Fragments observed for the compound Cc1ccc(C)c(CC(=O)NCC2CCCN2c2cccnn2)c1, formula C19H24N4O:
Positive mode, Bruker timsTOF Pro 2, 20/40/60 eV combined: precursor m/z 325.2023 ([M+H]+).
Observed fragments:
dominant, >30%: 325.2030 [C19H25N4O+]	162.1030 [C9H12N3+]
intermediate, 5-30%: 179.1294 [C9H15N4+]	134.0718 [C7H8N3+]	120.0560 [C6H6N3+]	119.0858 [C9H11+]	108.0561 [C5H6N3+]
minor, <5%: 91.0549 [C7H7+]	81.0453 [C4H5N2+]
